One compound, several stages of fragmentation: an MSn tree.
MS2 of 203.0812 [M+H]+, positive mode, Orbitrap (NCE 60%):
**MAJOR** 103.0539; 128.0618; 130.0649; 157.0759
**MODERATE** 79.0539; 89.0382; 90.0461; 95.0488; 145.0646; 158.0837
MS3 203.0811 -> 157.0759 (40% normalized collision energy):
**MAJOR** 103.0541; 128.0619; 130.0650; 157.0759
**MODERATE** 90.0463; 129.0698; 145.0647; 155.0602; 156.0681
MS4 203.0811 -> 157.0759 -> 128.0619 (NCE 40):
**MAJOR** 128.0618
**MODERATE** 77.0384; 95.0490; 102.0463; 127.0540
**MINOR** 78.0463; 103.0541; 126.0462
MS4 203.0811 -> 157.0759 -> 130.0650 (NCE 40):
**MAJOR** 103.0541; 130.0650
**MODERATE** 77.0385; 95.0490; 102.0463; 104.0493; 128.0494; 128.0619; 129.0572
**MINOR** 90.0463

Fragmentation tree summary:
C11H11N2O2+ -(CH2O2)-> C10H9N2+ -(HN2)-> C10H8+
C11H11N2O2+ -(CH2O2)-> C10H9N2+ -(CHN)-> C9H8N+
{"formula": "C11H10N2O2", "smiles": "c1(CC(=O)O)ccc(-n2cccn2)cc1"}
